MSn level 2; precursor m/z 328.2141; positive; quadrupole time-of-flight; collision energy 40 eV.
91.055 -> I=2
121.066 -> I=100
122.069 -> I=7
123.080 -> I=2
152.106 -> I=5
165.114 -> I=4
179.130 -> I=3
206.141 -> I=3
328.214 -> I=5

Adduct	[M+H]+
Formula	C18H25N5O
Fragments	206.141 C10H16N5+, 179.130 C9H15N4+, 165.114 C8H13N4+, 152.106 C9H14NO+, 121.066 C8H9O+
Diagnostic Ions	121.066 = methoxybenzyl; 91.055 = benzyl/tropylium
Smiles	COc1ccc(CN2CCN(c3ccnc(N(C)C)n3)CC2)cc1
